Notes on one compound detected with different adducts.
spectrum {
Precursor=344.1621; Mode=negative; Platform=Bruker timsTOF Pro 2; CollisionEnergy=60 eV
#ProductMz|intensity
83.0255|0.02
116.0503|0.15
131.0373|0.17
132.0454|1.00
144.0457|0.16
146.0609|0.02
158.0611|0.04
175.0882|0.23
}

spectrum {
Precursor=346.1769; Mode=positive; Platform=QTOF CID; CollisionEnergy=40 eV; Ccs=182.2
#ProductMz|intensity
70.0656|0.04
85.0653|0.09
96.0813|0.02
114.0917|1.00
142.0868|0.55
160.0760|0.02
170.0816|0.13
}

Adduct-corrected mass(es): 345.1694 from 344.1621 as [M-H]-, 345.1696 from 346.1769 as [M+H]+.
Formula: C18H23N3O4
Fragments: from the [M+H]+ precursor, 170.0816 C8H12NO3+, 142.0868 C7H12NO2+, 114.0917 C6H12NO+, 85.0653 C5H9O+, 70.0656 C4H8N+
Smiles: O=C(CN1CCCCC(O)C1=O)NCCN1C(=O)Cc2ccccc21
